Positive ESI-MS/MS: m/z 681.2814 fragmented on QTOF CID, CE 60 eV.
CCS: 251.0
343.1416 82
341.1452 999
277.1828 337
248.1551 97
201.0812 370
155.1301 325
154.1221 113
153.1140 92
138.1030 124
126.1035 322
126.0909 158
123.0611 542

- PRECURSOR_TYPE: [2M+H]+
- Suggest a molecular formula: C15H21FN4O2S
- Identify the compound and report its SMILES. Cc1ccc(CS(=O)(=O)NCc2nnc(C(C)C)n2C)cc1F
